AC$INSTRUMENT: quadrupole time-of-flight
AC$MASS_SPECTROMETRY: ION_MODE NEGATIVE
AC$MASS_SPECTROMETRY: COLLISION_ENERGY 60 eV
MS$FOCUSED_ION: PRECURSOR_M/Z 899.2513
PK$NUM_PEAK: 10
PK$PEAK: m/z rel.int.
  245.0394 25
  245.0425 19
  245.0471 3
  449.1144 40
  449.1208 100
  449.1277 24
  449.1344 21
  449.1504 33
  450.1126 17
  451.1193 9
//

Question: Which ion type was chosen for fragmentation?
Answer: [2M-H]-
Question: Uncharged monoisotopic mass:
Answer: 450.1283
Question: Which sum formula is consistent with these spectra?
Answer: C21H26N2O5S2
Question: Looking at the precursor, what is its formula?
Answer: C42H51N4O10S4-
Question: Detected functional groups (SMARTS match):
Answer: amide, sulfonamide, benzene ring, piperidine, thiophene
Question: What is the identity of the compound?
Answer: N-(1-{2-[(2,2-dimethyl-2,3-dihydro-1-benzofuran-7-yl)oxy]acetyl}piperidin-4-yl)thiophene-2-sulfonamide
Question: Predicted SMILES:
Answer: CC1(C)Cc2cccc(OCC(=O)N3CCC(NS(=O)(=O)c4cccs4)CC3)c2O1
